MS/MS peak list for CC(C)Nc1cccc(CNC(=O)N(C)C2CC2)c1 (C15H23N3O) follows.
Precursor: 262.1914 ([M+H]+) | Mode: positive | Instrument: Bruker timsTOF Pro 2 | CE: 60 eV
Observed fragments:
strong, over 30%: [72.0816 [C4H10N+] 77.0393 [C6H5+] 89.0388 [C7H5+] 90.0465 [C7H6+] 91.0542 [C7H7+] 106.0664 [C7H8N+] 118.0655 [C8H8N+] 132.0810 [C9H10N+] 133.0885 [C9H11N+]]
medium, 5 to 30%: [79.0548 [C6H7+] 93.0570 [C6H7N+] 105.0701 [C8H9+] 115.0544 [C9H7+] 116.0618 [C9H8+] 117.0575 [C8H7N+]]
weak, up to 5%: [78.0469 [C6H6+] 93.0707 [C7H9+] 103.0541 [C8H7+] 120.0804 [C8H10N+] 147.1054 [C10H13N+]]
CCS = 167.5
